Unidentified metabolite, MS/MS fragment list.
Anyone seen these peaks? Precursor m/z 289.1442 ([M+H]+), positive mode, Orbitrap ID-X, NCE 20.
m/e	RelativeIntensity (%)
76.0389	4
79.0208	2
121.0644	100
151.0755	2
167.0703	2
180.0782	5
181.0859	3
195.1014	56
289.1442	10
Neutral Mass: 288.1362
Diagnostic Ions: 121.0644 = methoxybenzyl
Formula: C17H20O4
Class: Phenylpropanoids and polyketides / Stilbenes
Groups: phenol; methoxy; benzene ring
Name: Batatasin V
Smiles: c1(OC)cc(CCc2ccccc2O)cc(OC)c1OC
